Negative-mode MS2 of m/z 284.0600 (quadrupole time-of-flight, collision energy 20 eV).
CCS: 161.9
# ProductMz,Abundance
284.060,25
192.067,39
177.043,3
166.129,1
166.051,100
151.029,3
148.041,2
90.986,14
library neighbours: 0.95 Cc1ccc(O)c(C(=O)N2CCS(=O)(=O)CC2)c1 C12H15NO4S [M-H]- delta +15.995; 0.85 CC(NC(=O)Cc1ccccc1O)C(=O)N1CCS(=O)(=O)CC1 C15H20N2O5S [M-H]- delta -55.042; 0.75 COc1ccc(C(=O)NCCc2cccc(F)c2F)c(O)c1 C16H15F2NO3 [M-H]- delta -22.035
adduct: [M-H]-
formula: C12H15NO5S
smiles: COc1ccc(C(=O)N2CCS(=O)(=O)CC2)c(O)c1
